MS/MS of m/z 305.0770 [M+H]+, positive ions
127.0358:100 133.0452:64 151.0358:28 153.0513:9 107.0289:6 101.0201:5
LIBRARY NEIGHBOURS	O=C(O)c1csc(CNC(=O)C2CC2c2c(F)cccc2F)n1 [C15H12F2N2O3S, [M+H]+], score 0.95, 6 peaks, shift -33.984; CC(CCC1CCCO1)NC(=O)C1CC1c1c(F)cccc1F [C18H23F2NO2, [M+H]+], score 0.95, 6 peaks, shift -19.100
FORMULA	C12H14F2N2O3S
SMILES	NS(=O)(=O)CCNC(=O)C1CC1c1cc(F)ccc1F
NAME	2-(2,5-difluorophenyl)-N-(2-sulfamoylethyl)cyclopropane-1-carboxamide
INSTRUMENT	Bruker timsTOF Pro 2
COLLISION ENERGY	60 eV
CCS	165.8
